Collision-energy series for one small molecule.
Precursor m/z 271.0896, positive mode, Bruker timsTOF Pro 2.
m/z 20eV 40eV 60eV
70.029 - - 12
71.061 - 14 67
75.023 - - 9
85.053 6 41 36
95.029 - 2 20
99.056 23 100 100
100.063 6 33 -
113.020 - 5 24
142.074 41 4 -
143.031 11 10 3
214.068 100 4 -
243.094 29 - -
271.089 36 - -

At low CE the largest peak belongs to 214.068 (C10H10F2NO2+); by high CE, 99.056 (C4H7N2O+) is largest.
Question: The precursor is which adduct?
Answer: [M+H]+
Question: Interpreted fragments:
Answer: 243.094 C11H13F2N2O2+; 214.068 C10H10F2NO2+; 143.031 C7H5F2O+; 142.074 C6H10N2O2+; 113.020 C6H3F2+; 100.063 C4H8N2O+; 99.056 C4H7N2O+; 95.029 C6H4F+
Question: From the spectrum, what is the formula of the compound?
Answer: C12H12F2N2O3
Question: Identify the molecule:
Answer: 4-[2-(2,4-difluorophenoxy)acetyl]piperazin-2-one
Question: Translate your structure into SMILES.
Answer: O=C1CN(C(=O)COc2ccc(F)cc2F)CCN1
